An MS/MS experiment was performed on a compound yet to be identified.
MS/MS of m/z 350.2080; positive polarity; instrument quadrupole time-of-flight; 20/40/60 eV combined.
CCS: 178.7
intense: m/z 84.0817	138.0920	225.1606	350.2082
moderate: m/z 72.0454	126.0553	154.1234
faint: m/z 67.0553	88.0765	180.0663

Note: [M+H]+ assumed; M = 350.2080 - 1.0073 = 349.2007 Da.
Candidates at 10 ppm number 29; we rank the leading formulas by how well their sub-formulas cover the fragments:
C11H27N9O2S -0.3 ppm, 100%
C18H27N3O4 +1.6 ppm, 100%
C13H28ClN7O2 +4.1 ppm, 100%
C14H23N9O2 +9.3 ppm, 100%
Coverage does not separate C18H27N3O4 from C14H23N9O2; the formula is C18H27N3O4 (+1.6 ppm, RDBE 7).
Product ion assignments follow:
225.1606 C12H21N2O2+, loss of C6H7NO2
138.0920 C8H12NO+, loss of C10H16N2O3
126.0553 C6H8NO2+, loss of C12H20N2O2
84.0817 C5H10N+, loss of C13H18N2O4
72.0454 C3H6NO+, loss of C15H22N2O3
The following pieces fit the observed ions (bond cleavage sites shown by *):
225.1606 *CCC(=O)NC1CCCC1N1CCC(O)C1
138.0920 *CCC(=O)NC1CCCC1*
126.0553 *n1c(C)cc(O)cc1=O
84.0817 *NC1CCCC1*
The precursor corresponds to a C18H27N3O4 species with structure Cc1cc(O)cc(=O)n1CCC(=O)NC1CCCC1N1CCC(O)C1.
